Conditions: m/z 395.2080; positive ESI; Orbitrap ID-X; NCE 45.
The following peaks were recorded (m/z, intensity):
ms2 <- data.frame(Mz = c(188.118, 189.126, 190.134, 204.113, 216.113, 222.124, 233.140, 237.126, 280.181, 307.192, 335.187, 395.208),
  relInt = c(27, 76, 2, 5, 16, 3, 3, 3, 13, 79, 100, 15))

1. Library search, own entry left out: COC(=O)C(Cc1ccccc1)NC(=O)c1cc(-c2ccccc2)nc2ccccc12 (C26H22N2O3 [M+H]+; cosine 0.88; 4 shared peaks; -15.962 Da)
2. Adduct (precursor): [M+H]+
3. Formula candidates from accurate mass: C22H26N4O3 (+0.6 ppm), C12H24F2N10O3 (+1.6 ppm), C16H32Cl2N6O (-1.9 ppm); 37 CHNOPSFCl formulas within 5 ppm
4. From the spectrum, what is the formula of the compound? C22H26N4O3
5. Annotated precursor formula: C22H27N4O3+
6. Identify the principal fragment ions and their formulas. 335.187 C20H23N4O+; 307.192 C19H23N4+; 216.113 C12H14N3O+; 204.113 C11H14N3O+; 188.118 C11H14N3+
7. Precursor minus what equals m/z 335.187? C2H4O2
8. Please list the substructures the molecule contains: ester, amide, methoxy, benzene ring, pyridine, pyrazole
9. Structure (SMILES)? COC(=O)C(Cc1ccccc1)NC(=O)c1cc(C(C)C)nc2c1c(C)nn2C
10. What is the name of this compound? EiM08-20278
